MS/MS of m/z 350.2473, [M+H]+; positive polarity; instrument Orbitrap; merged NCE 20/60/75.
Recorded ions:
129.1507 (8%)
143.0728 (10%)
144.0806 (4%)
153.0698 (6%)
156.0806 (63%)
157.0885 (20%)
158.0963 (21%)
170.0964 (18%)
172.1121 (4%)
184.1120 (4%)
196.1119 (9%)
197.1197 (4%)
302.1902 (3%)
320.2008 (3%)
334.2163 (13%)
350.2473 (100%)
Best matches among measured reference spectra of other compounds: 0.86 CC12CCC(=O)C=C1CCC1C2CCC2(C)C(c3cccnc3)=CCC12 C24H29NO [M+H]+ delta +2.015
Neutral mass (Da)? 349.2406
Formulas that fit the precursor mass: C24H31NO (-1.5 ppm), C19H31F4N (+2.2 ppm), C18H36ClNO3 (+4.7 ppm); 8 CHNOPSFCl formulas within 5 ppm
Suggest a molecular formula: C24H31NO
What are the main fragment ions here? 334.2163 C23H28NO+; 170.0964 C12H12N+; 158.0963 C11H12N+; 157.0885 C11H11N+; 156.0806 C11H10N+
To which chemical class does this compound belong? Lipids and lipid-like molecules > Steroids and steroid derivatives > Androstane steroids
Deduced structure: CC12CCC(O)CC1=CCC1C2CCC2(C)C(c3cccnc3)=CCC12
Record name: Abiraterone
